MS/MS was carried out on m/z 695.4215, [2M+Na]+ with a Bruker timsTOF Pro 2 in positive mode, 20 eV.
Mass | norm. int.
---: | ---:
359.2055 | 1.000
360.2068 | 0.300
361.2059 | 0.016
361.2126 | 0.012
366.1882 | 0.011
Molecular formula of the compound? C17H28N4O3
Main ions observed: 359.2055 C17H28N4NaO3+
